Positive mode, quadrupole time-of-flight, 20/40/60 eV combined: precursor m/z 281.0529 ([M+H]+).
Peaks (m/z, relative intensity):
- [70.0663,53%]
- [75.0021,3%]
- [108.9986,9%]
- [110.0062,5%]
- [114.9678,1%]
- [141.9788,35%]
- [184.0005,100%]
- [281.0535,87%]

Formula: C11H12N4OS2
Smiles: O=C(Nc1nc(-c2cccs2)ns1)C1CCCN1
